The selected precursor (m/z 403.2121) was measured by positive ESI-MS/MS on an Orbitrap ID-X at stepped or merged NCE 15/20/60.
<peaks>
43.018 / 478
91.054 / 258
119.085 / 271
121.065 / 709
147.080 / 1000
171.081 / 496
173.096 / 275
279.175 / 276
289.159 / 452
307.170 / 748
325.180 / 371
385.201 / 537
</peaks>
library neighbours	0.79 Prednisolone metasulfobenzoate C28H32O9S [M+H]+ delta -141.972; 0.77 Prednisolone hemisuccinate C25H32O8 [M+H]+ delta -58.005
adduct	[M+H]+
candidate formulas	C20H31FO7 (-1.4 ppm), C16H36ClFN4S2 (-1.4 ppm), C23H30O6 (+1.5 ppm), C21H32F2O3S (+2.0 ppm), C22H25F3N4 (+4.2 ppm); 50 CHNOPSFCl formulas within 5 ppm
formula	C23H30O6
fragments	385.201 C23H29O5+; 325.180 C21H25O3+; 307.170 C21H23O2+; 289.159 C21H21O+; 171.081 C12H11O+; 147.080 C10H11O+; 121.065 C8H9O+; 43.018 C2H3O+
class	Lipids and lipid-like molecules > Steroids and steroid derivatives > Pregnane steroids
np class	Terpenoids / Steroids
groups	ester; ketone; alcohol; steroid-type tetracycle
smiles	C1=CC(=O)C=C2CCC3C(C(O)CC4(C)C3CCC4(O)C(=O)COC(C)=O)C12C
name	prednisolone acetate
reported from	Rehmannia glutinosa
